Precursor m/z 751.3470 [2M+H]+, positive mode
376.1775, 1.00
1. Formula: C21H21N5O2
2. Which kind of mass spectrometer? Bruker timsTOF Pro 2
3. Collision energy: 20 eV
4. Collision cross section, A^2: 270.4
